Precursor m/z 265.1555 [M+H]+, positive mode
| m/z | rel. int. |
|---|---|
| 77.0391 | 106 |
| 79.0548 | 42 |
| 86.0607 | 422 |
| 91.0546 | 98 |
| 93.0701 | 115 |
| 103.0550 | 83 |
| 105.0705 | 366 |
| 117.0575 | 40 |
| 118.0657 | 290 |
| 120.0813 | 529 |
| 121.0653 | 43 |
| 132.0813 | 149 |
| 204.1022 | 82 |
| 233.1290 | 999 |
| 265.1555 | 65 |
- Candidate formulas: C14H20N2O3 (+3.1 ppm), C9H21ClN6O (+6.4 ppm), C14H20F4 (-7.2 ppm), C7H17FN8O2 (+9.0 ppm); 13 CHNOPSFCl formulas within 10 ppm
- Molecular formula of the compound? C14H20N2O3
- Elemental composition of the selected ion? C14H21N2O3+
- Groups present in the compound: amide; methoxy; secondary amine; benzene ring; morpholine
- Name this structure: N-{[2-(methoxymethyl)phenyl]methyl}morpholine-2-carboxamide
- Canonical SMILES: COCc1ccccc1CNC(=O)C1CNCCO1
- Instrument: Bruker timsTOF Pro 2
- Collision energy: stepped 20/40/60 eV
